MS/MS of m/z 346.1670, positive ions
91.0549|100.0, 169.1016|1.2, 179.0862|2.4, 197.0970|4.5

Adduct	[M+H]+
Candidate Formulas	C9H24FN7O4S (+0.8 ppm), C20H19N5O (+2.2 ppm), C13H26ClF2N3O3 (-9.7 ppm); 47 CHNOPSFCl formulas within 10 ppm
Formula	C20H19N5O
Precursor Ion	C20H20N5O+
Groups	methoxy, benzene ring, imidazole, pyrimidine
Smiles	COc1ccccc1C(Nc1ncnc2c1ncn2C)c1ccccc1
Instrument	Bruker timsTOF Pro 2
Collision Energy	40 eV
Ccs	182.9
